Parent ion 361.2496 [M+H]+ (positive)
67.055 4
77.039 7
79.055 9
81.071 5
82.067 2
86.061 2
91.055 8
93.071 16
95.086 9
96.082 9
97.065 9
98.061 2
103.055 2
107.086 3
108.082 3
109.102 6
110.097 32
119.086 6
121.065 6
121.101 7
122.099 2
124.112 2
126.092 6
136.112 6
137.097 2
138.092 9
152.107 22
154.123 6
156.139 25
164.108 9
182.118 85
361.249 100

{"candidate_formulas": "C18H33FN2O4 (-0.3 ppm), C21H32N2O3 (+2.9 ppm), C15H33N6O2P (+5.7 ppm), C21H35ClF2 (+7.7 ppm); 20 CHNOPSFCl formulas within 10 ppm", "formula": "C21H32N2O3", "fragments": "182.118 C10H16NO2+, 156.139 C9H18NO+, 152.107 C9H14NO+, 110.097 C7H12N+, 93.071 C7H9+", "rdbe": "7", "smiles": "CCCOc1cccc(CCNC(=O)N2CCCC3(CCOCC3)C2)c1", "instrument": "Bruker timsTOF Pro 2", "collision_energy": "20/40/60 eV combined", "ccs": "188.3"}
